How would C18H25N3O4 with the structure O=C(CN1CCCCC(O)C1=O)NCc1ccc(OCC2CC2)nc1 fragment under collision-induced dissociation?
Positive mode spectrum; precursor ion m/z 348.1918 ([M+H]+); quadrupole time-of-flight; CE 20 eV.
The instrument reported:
strong (>30%): 162.092 [C10H12NO+] 170.082 [C8H12NO3+] 294.146 [C14H20N3O4+]
medium (5-30%): 108.045 [C6H6NO+] 142.087 [C7H12NO2+] 187.108 [C8H15N2O3+] 224.129 348.193 [C18H26N3O4+]
